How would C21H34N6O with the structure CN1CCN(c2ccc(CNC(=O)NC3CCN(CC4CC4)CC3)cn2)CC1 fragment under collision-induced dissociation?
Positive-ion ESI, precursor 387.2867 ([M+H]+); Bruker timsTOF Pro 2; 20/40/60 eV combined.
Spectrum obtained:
"m/z (Th)","norm. int."
"97.077","2"
"98.085","7"
"106.066","6"
"121.077","8"
"133.077","13"
"138.128","5"
"146.085","4"
"147.092","8"
"155.155","9"
"161.108","9"
"176.083","8"
"178.135","10"
"181.135","6"
"190.135","100"
"233.141","3"
"387.287","82"
CCS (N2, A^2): 203.8
